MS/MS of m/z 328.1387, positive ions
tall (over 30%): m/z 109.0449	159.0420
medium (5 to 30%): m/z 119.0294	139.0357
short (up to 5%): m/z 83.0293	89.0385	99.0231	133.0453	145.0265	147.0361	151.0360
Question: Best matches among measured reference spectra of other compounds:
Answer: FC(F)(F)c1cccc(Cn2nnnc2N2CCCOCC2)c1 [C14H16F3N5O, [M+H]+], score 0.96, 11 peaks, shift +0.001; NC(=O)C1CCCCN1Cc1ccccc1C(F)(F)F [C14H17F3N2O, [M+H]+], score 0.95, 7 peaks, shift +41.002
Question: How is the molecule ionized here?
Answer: [M+H]+
Question: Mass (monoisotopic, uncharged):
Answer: 327.1307
Question: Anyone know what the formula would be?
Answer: C14H16F3N5O
Question: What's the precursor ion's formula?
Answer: C14H17F3N5O+
Question: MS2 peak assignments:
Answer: 159.0420 C8H6F3+; 119.0294 C8H4F+; 109.0449 C7H6F+
Question: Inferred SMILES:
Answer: FC(F)(F)c1ccc(Cn2nnnc2N2CCCOCC2)cc1
Question: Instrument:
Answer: Bruker timsTOF Pro 2
Question: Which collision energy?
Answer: 60 eV
Question: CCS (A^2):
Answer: 171.1
